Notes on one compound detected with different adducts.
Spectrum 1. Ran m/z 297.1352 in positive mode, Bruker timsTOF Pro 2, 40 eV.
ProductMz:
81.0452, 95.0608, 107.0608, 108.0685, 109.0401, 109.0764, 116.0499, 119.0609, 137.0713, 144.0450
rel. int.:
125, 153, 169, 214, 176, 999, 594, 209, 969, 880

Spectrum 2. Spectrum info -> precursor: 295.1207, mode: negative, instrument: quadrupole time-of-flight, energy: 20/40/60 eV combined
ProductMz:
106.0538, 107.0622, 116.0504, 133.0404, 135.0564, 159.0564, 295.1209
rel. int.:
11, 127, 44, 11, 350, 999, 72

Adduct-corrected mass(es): 296.1279 from 297.1352 as [M+H]+; 296.1280 from 295.1207 as [M-H]-.
Question: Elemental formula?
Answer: C16H16N4O2
Question: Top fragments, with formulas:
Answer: from the [M-H]- precursor, 159.0564 C9H7N2O-; 135.0564 C7H7N2O-; 116.0504 C8H6N-; 107.0622 C6H7N2-
Question: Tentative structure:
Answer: c1(C(=O)NC2(c3ncc[nH]3)CCOC2)ccc(C#N)cc1C
